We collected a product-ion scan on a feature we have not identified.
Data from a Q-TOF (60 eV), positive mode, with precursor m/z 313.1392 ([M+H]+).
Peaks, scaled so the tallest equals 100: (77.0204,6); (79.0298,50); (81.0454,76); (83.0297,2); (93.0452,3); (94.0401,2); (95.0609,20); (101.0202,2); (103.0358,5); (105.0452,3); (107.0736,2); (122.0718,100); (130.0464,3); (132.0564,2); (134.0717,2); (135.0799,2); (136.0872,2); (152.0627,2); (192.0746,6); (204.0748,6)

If [M+H]+ is correct, the neutral compound is 313.1392 - 1.0073 = 312.1319 Da.
Elemental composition C13H15F3N6 (+2.9 ppm, RDBE 8), picked from 41 formulas within 10 ppm.
Reading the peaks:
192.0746 C7H9F3N3+, loss of C6H7N3
122.0718 C6H8N3+, loss of C7H8F3N3
81.0454 C4H5N2+, loss of C9H11F3N4
79.0298 C4H3N2+, loss of C9H13F3N4
77.0204 C3H3F2+, loss of C10H13FN6
Pieces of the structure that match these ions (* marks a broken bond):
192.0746 *c1nnc2n1CCCC2C(F)(F)F
122.0718 *CN(C)c1cnccn1
81.0454 *c1cnccn1
79.0298 *c1cnccn1
We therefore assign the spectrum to CN(Cc1nnc2n1CCCC2C(F)(F)F)c1cnccn1, a compound of formula C13H15F3N6.
